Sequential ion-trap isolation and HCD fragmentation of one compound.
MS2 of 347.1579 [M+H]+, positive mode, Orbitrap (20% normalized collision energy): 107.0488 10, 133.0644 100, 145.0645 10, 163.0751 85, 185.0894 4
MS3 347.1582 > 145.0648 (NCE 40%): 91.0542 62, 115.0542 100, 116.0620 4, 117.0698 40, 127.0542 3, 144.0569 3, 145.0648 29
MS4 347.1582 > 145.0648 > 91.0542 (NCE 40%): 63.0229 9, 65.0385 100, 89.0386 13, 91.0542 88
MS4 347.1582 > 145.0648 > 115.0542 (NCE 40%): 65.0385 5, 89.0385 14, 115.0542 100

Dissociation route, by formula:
C16H22F3N2O3+ -(C6H13F3N2O2)-> C10H9O+ -(C3H2O)-> C7H7+
C16H22F3N2O3+ -(C6H13F3N2O2)-> C10H9O+ -(CH2O)-> C9H7+
What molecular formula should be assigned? C16H21F3N2O3. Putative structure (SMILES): CC(C)C(NC(=O)NC1c2ccccc2OCC1CO)C(F)(F)F.
